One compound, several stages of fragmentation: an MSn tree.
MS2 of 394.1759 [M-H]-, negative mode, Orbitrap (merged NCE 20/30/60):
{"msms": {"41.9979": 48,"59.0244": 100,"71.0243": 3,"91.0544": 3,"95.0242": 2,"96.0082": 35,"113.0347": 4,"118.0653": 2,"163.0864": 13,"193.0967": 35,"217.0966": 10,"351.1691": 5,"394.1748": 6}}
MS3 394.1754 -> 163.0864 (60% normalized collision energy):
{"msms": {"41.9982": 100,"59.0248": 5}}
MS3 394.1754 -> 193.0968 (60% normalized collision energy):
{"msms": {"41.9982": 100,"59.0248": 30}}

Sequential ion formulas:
C22H24N3O4- -(C12H11NO2)-> C10H13N2O2-
What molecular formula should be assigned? C22H25N3O4
Class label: Organoheterocyclic compounds > Azolidines
Annotation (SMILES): c1(CCN2C(=O)NC(CC(=O)NC(CO)Cc3ccccc3)C2=O)ccccc1
